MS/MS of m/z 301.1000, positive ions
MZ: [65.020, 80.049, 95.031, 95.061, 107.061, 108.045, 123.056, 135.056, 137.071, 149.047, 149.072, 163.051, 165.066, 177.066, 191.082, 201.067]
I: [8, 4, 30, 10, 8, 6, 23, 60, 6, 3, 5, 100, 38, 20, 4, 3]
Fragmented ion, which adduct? [M+H]+
Calculate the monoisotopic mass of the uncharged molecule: 300.0922
Composition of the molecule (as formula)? C13H14F2N2O4
Connectivity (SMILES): O=C(CCOCC(F)F)Nc1ccc2c(c1)OCC(=O)N2
Which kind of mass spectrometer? Bruker timsTOF Pro 2
Energy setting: 40 eV
CCS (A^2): 167.7
